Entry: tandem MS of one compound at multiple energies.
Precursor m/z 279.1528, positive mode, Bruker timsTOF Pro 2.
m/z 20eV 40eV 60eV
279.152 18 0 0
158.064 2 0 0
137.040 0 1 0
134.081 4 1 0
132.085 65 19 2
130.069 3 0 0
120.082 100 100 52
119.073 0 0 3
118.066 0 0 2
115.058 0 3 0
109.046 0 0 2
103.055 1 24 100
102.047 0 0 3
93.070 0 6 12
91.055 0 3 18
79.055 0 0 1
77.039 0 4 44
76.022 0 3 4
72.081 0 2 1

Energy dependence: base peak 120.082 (C8H10N+) at low CE -> 103.055 (C8H7+) at high CE.
1. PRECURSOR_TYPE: [M+H]+
2. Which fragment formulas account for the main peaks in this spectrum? 132.085 C6H14NS+, 120.082 C8H10N+, 103.055 C8H7+, 93.070 C7H9+, 91.055 C7H7+, 77.039 C6H5+
3. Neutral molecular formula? C15H22N2OS
4. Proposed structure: C(C)C1CN(C(=O)C(N)Cc2ccccc2)CCS1
